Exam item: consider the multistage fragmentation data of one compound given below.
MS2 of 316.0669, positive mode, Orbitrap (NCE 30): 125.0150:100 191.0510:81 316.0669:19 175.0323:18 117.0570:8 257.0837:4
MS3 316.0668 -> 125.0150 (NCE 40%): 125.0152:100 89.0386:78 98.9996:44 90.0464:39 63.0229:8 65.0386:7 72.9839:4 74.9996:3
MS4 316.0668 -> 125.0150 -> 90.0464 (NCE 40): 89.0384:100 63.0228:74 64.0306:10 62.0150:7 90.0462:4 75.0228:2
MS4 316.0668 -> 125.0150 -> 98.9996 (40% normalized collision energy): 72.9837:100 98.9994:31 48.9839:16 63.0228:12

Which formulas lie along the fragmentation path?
C16H15ClN3S+ -(C9H9N3S)-> C7H6Cl+ -(Cl)-> C7H6+
C16H15ClN3S+ -(C9H9N3S)-> C7H6Cl+ -(C2H2)-> C5H4Cl+
1. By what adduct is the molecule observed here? [M+H]+
2. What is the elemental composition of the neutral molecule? C16H14ClN3S
3. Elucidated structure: c1(CSc2nc(-c3ccccc3)cn2N)ccccc1Cl
